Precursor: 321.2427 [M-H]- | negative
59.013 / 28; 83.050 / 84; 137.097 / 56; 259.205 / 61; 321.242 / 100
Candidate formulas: C15H35ClN4O (+0.1 ppm), C14H35N4O2P (+0.7 ppm), C20H34O3 (-2.5 ppm), C13H34N6OS (-4.7 ppm); 6 CHNOPSFCl formulas within 5 ppm. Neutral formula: C20H34O3. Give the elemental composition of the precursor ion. C20H33O3-. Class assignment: Lipids and lipid-like molecules > Prenol lipids > Diterpenoids. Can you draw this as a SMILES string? C=C1CCC2C(C)(C)CC(O)CC2(C)C1CCC(C)CC(=O)O. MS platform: Orbitrap ID-X. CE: 60% (normalized).
